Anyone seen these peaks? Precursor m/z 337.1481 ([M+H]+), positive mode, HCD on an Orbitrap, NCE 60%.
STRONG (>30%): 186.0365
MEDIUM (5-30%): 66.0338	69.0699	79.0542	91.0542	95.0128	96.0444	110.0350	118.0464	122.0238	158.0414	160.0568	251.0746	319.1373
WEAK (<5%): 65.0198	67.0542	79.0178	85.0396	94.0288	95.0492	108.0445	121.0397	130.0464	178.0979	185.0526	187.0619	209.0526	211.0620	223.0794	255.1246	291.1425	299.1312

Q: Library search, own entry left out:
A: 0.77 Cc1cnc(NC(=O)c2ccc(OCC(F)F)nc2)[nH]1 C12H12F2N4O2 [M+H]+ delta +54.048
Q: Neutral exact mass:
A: 336.1398
Q: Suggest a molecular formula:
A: C16H18F2N4O2
Q: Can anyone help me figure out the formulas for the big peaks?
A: 319.1373 C16H17F2N4O+, 251.0746 C11H9F2N4O+, 186.0365 C8H6F2NO2+, 158.0414 C7H6F2NO+, 122.0238 C6H4NO2+, 110.0350 C4H4N3O+, 96.0444 C5H6NO+, 69.0699 C5H9+
Q: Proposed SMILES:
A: c1nc(OCC(F)F)ccc1C(=O)Nc1cc(C2CCCC2)[nH]n1
Q: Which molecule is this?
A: N-(5-cyclopentyl-1H-pyrazol-3-yl)-6-(2,2-difluoroethoxy)pyridine-3-carboxamide
